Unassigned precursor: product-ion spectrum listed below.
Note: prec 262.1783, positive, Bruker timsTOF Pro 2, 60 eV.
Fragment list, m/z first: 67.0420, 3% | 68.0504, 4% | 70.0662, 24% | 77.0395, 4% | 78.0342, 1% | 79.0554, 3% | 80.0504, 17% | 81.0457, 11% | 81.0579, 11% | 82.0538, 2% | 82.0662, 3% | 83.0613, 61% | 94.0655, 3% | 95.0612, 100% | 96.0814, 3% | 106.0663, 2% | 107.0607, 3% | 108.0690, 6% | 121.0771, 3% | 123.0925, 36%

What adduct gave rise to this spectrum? [M+H]+. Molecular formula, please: C12H19N7. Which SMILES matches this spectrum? Cc1cnn(CC(C)NCc2nnnn2C2CC2)c1.
